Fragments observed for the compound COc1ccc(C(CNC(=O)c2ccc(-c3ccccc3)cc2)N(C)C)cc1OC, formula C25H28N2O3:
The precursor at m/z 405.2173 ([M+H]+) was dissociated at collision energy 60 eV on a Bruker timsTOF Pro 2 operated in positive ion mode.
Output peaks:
153.070 100 C12H9+
181.065 69 C13H9O+
152.062 47 C12H8+
151.054 7 C12H7+
CCS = 212.2
